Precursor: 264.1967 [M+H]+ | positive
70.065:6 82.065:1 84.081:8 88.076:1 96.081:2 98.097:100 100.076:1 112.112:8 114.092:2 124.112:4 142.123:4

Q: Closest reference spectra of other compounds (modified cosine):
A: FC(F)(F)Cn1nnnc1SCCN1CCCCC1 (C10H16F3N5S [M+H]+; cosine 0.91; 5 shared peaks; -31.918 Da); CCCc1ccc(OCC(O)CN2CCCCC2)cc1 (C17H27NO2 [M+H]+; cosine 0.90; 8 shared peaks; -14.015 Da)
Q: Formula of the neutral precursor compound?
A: C16H25NO2
Q: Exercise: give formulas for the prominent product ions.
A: 112.112 C7H14N+, 98.097 C6H12N+, 84.081 C5H10N+
Q: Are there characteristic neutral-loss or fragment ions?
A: 84.081 = tetrahydropyridinium (piperidine type)
Q: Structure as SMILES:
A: C1CC(Oc2c(C)cccc2C)CCN1CCCO
Q: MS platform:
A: Bruker timsTOF Pro 2
Q: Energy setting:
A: 40 eV
Q: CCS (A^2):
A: 166.2
